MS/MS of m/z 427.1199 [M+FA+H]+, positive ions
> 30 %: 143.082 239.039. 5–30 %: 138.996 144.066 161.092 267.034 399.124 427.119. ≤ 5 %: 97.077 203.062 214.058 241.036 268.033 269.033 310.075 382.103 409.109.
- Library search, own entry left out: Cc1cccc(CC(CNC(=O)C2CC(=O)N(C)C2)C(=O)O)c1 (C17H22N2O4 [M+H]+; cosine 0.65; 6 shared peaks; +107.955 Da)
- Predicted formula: C19H22Cl2N2O2
- Assign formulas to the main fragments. 267.034 C14H13Cl2O+, 239.039 C13H13Cl2+, 143.082 C6H11N2O2+
- What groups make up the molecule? amide; lactam; benzene ring; aryl chloride
- Enter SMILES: CC1(C)C(C=C(Cl)c2ccc(Cl)cc2)C1C(=O)N1CCNC(=O)CC1
- Instrument: Bruker timsTOF Pro 2
- Which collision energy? 20 eV
- Collision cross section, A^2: 211.7
